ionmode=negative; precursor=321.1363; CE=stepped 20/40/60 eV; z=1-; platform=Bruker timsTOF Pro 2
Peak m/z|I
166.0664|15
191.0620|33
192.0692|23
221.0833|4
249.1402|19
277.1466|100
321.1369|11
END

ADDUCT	[M-H]-
NEUTRAL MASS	322.1430
CANDIDATE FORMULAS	C15H27FO2S2 (-0.2 ppm), C11H23F4N2O2P (+0.8 ppm), C18H18N4O2 (+1.9 ppm), C15H24F2O3S (+6.7 ppm), C11H23N4O5P (+9.2 ppm); 38 CHNOPSFCl formulas within 10 ppm
FORMULA	C18H18N4O2
NEUTRAL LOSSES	CO2 (carbon dioxide) to 277.1466
SMILES	CC(C)(C)n1cc(C=Cc2cc(C(=O)O)c3ccccc3n2)nn1
